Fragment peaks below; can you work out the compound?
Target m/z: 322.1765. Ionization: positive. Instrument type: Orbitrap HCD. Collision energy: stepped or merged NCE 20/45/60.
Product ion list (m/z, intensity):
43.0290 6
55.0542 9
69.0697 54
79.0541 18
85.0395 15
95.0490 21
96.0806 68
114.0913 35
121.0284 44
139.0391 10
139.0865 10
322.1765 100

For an [M+H]+ ion, the uncharged species has mass 322.1765 - 1.0073 = 321.1692 Da.
Even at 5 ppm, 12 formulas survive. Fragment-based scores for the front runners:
C9H23N9O2S -1.0 ppm, 85%
C16H23N3O4 +1.1 ppm, 100%
C14H25F2N3OS +1.8 ppm, 85%
C11H24ClN7O2 +3.8 ppm, 85%
C10H24N7O3P +4.4 ppm, 85%
Since C16H23N3O4 explains more fragment intensity than any rival, it was chosen (+1.1 ppm, RDBE 7).
Fragments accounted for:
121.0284 C7H5O2+, loss of C9H19N3O2
96.0806 C6H10N+, loss of C10H14N2O4
95.0490 C6H7O+, loss of C10H17N3O3
79.0541 C6H7+, loss of C10H17N3O4
69.0697 C5H9+, loss of C11H15N3O4
Identified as gabexate (C16H23N3O4); SMILES: CCOC(=O)c1ccc(OC(=O)CCCCCN=C(N)N)cc1
